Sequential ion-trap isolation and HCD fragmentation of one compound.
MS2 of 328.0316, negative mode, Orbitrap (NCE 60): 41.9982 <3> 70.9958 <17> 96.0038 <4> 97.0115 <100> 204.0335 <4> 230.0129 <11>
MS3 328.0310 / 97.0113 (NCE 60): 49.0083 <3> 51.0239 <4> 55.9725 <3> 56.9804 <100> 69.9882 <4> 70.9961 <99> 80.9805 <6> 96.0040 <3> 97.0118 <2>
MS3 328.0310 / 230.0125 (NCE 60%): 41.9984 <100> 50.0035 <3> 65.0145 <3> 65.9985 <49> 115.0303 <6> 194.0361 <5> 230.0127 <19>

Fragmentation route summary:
C16H11ClN3OS-, minus C11H6ClN3O gives C5H5S-
C16H11ClN3OS-, minus C5H6S gives C11H5ClN3O-
1. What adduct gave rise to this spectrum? [M-H]-
2. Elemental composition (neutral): C16H12ClN3OS
3. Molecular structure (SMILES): Cc1ccsc1C(=O)Nc1cnc(-c2ccc(Cl)cc2)nc1
